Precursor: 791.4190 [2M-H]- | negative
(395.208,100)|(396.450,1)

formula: C20H27F3N4O
instrument: Bruker timsTOF Pro 2
collision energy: 60 eV
ccs: 271.1
